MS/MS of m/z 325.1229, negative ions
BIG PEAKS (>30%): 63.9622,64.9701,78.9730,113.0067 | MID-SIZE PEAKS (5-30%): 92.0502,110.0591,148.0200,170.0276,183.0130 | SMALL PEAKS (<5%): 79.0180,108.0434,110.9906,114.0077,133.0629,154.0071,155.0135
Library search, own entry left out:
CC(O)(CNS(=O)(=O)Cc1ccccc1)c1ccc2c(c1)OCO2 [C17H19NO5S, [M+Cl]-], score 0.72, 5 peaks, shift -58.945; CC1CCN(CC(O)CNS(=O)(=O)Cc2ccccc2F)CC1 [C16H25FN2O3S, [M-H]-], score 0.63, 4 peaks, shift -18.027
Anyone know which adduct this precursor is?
[M-H]-
Possible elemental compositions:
C15H22N2O4S (+0.5 ppm), C13H24F2N2OS2 (+1.1 ppm), C23H18O2 (-1.5 ppm), C8H17ClF2N10 (+2.3 ppm), C13H27O5PS (-4.6 ppm); 54 CHNOPSFCl formulas within 10 ppm
Molecular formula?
C15H22N2O4S
What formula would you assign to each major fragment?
78.9730 HNO2S-, 64.9701 HO2S-, 63.9622 O2S-
Substructures:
amide; sulfonamide; benzene ring
Structure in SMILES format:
C1CC(C(CC(N)=O)NS(=O)(=O)Cc2ccccc2)CCO1
Which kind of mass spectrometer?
Bruker timsTOF Pro 2
CE:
60 eV
Collision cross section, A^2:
174.5
